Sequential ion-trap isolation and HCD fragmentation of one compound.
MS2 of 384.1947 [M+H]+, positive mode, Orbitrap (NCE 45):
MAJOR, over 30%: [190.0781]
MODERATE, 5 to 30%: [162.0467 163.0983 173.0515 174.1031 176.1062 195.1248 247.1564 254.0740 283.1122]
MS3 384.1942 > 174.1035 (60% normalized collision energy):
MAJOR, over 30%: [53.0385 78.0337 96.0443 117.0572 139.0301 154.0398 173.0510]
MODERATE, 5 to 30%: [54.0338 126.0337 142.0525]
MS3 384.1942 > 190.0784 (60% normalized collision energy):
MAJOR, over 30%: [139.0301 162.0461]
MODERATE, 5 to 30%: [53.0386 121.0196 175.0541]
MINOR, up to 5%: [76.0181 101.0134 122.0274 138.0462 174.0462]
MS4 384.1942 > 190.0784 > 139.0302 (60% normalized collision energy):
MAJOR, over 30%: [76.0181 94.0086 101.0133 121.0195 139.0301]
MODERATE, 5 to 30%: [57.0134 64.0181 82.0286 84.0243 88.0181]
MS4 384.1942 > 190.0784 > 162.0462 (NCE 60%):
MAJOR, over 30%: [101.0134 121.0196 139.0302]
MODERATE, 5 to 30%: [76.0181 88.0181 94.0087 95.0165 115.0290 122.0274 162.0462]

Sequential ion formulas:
C19H23FN7O+ -(C9H14N4O)-> C10H9FN3+ -(C2H4)-> C8H5FN3+
formula	C19H22FN7O
smiles	Cc1nc(C(=O)N(C)C)nc(N2CCC(Nc3ncc(C#N)cc3F)C2)c1C
